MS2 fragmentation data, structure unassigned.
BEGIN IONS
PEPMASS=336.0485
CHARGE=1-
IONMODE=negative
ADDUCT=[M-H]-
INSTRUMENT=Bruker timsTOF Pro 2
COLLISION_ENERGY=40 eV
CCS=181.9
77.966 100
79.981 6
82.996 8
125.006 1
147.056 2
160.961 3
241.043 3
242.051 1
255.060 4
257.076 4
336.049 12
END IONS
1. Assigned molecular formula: C14H15N3O3S2
2. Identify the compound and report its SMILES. CN1CCN(C(=O)c2csc(S(N)(=O)=O)c2)c2ccccc21
3. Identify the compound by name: 4-(4-methyl-1,2,3,4-tetrahydroquinoxaline-1-carbonyl)thiophene-2-sulfonamide
